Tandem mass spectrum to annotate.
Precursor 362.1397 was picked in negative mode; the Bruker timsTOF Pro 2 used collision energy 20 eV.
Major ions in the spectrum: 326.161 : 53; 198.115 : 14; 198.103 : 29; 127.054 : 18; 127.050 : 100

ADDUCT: [M+Cl]-
NEUTRAL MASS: 327.1695
PRECURSOR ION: C17H21ClN5O2-
FRAGMENTS: 326.161 C17H20N5O2-, 198.103 C12H12N3-, 127.050 C5H7N2O2-
NEUTRAL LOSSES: ClH (hydrogen chloride) to 326.161
FORMULA: C17H21N5O2
RDBE: 10
GROUPS: amide, urea, benzene ring, pyrazole
SMILES: C(=O)(NCC(=O)NCC)Nc1c2c(nn1-c1ccccc1)CCC2
